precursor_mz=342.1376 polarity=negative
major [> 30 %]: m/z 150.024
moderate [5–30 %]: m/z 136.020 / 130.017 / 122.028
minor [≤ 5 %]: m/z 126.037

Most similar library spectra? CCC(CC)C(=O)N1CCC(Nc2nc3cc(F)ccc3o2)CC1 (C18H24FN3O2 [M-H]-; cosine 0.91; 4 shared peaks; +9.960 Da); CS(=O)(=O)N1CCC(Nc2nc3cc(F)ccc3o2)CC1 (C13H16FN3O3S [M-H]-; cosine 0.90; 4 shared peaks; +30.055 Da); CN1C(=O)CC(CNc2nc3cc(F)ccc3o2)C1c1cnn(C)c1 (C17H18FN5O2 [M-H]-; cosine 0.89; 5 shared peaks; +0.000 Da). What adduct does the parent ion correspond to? [M-H]-. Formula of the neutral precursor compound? C17H18FN5O2. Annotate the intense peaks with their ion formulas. 136.020 C7H3FNO-, 122.028 C6H3FN2-. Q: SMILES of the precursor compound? c12ccc(F)cc1nc(NCC1CC(=O)N(C)C1c1nccn1C)o2. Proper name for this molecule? (4S,5R)-4-{[(5-fluoro-1,3-benzoxazol-2-yl)amino]methyl}-1-methyl-5-(1-methyl-1H-imidazol-2-yl)pyrrolidin-2-one. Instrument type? Bruker timsTOF Pro 2. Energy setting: 60 eV. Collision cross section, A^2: 181.0.
